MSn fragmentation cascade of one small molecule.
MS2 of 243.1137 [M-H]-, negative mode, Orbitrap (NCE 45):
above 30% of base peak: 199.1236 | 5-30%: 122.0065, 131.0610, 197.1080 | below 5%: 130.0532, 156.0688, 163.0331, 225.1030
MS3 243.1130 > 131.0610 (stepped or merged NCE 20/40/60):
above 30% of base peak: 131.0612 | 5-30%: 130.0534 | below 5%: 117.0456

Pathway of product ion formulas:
C14H15N2O2- -(C6H8O2)-> C8H7N2-
Composition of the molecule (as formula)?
C14H16N2O2
Candidate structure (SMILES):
O=C(O)C1CCCCC1c1nc2ccccc2[nH]1
